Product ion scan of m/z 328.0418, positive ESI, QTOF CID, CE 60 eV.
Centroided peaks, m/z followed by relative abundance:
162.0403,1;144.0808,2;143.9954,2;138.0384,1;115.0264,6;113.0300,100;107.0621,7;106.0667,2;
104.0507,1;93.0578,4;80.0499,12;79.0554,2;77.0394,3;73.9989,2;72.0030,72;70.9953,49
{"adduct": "[M+H]+", "formula": "C12H13N3O4S2", "smiles": "S(=O)(=O)(Nc1cccc([N+](=O)[O-])c1C)c1sc(C)nc1C"}
